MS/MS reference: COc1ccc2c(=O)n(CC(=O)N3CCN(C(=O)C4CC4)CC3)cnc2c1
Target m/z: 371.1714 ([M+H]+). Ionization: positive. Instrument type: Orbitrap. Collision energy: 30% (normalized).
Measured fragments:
MID: 207.0763
HIGH: 189.0657 [C10H9N2O2+] 217.0606 [C11H9N2O3+]
